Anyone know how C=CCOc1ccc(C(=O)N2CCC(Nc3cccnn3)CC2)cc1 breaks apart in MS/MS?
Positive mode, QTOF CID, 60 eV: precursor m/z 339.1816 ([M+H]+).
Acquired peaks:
dominant (30-100%): [105.0702; 119.0496; 121.0288]
intermediate (5-30%): [77.0390; 79.0546; 91.0547; 93.0335; 103.0548; 115.0550; 133.0648; 161.0604]
minor (0-5%): [65.0389; 105.0337; 107.0134]
Ion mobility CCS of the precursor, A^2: 185.1
